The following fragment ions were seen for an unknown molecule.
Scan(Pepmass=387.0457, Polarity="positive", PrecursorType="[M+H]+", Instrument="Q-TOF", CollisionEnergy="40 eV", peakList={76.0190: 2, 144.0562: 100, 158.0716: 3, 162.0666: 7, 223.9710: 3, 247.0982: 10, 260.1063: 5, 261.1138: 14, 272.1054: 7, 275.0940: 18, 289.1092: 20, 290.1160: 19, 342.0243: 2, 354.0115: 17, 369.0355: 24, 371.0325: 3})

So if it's [M+H]+, the molecule itself is 387.0457 - 1.0073 = 386.0384 Da.
Elemental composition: C17H15BrN4O2, +1.5 ppm, RDBE 12.
Sub-formulas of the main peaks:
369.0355 C17H14BrN4O+, loss of water (H2O)
290.1160 C17H14N4O+, loss of BrH2O
289.1092 C17H13N4O+, loss of BrH3O
275.0940 C16H11N4O+, loss of CH5BrO
144.0562 C8H6N3+, loss of C9H10BrNO2
Name: N-(4-bromo-2-methoxy-6-methylphenyl)-4-(1H-pyrazol-1-yl)pyridine-2-carboxamide; Formula: C17H15BrN4O2; SMILES: Cc1cc(Br)cc(OC)c1NC(=O)c1cc(-n2cccn2)ccn1
